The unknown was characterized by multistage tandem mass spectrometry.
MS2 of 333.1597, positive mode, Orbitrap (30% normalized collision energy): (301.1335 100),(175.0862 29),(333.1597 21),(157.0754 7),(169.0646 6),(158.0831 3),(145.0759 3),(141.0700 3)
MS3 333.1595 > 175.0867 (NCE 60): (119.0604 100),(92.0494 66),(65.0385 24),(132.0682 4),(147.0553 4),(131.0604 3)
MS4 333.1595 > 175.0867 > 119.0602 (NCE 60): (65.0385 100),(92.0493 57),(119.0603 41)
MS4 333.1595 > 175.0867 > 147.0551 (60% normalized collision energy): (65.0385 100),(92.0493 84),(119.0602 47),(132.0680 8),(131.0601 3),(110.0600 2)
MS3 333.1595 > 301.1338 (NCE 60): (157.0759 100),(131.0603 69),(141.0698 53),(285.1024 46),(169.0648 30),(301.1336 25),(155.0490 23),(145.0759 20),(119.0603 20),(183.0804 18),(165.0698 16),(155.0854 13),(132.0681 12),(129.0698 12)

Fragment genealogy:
C21H21N2O2+ -(C11H10O)-> C10H11N2O+ -(C3H4O)-> C7H7N2+
C21H21N2O2+ -(C11H10O)-> C10H11N2O+ -(C2H4)-> C8H7N2O+
C21H21N2O2+ -(CH4O)-> C20H17N2O+
{"adduct": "[M+H]+", "formula": "C21H20N2O2", "smiles": "COCc1nc2ccccc2n1CCOc1cccc2ccccc12"}
